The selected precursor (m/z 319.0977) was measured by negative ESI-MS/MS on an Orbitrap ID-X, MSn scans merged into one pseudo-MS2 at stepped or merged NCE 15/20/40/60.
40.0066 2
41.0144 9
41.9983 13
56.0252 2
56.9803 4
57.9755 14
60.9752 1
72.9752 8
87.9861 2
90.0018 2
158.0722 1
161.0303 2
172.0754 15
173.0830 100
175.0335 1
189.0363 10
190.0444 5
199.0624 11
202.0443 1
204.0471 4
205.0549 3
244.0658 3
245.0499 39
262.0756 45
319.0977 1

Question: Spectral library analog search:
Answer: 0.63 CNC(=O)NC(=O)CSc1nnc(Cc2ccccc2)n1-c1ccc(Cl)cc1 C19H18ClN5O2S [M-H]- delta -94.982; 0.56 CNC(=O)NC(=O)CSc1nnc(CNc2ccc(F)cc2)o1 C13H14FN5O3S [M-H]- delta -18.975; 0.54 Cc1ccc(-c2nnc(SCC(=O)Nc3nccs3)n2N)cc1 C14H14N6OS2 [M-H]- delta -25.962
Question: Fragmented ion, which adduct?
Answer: [M-H]-
Question: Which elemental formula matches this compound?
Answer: C13H16N6O2S
Question: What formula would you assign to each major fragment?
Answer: 262.0756 C11H12N5OS-, 245.0499 C11H9N4OS-, 173.0830 C9H9N4-
Question: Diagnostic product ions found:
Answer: 41.9983 = cyanate
Question: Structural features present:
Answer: amide; imide; urea; thioether; benzene ring
Question: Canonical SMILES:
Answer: CNC(=O)NC(=O)CSc1nnc(-c2ccc(C)cc2)n1N
